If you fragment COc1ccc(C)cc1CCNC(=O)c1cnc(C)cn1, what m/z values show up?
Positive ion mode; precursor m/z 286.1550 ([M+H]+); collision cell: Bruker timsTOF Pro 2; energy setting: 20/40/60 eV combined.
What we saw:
mz[77.039]=61 C6H5+
mz[91.055]=367 C7H7+
mz[93.045]=27 C5H5N2+
mz[93.070]=33 C7H9+
mz[103.055]=65 C8H7+
mz[104.062]=56 C8H8+
mz[115.055]=81 C9H7+
mz[117.070]=167 C9H9+
mz[119.050]=27 C8H7O+
mz[119.086]=235 C9H11+
mz[133.066]=34 C9H9O+
mz[134.073]=155 C7H8N3+
mz[149.097]=999 C10H13O+
mz[286.155]=92 C16H20N3O2+
